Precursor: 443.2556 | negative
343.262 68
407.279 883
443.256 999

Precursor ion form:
[M+Cl]-
Formula:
C24H40O5
Propose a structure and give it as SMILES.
CC(CCC(=O)O)C1CCC2C3C(O)CC4CC(O)CCC4(C)C3CC(O)C12C
Source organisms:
Homo sapiens, Caenorhabditis elegans
Instrument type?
Orbitrap ID-X
Which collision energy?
stepped or merged NCE 20/30/60
